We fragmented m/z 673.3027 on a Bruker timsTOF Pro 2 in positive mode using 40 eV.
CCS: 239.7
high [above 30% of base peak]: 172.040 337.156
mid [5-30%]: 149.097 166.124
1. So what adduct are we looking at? [2M+H]+
2. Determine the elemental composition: C20H20N2O3
3. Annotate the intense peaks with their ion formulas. 337.156 C20H21N2O3+; 172.040 C10H6NO2+; 166.124 C10H16NO+; 149.097 C10H13O+
4. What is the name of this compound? N-[2-(3-methoxy-4-methylphenyl)ethyl]-1-oxo-1,2-dihydroisoquinoline-4-carboxamide
5. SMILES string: COc1cc(CCNC(=O)c2c[nH]c(=O)c3ccccc23)ccc1C
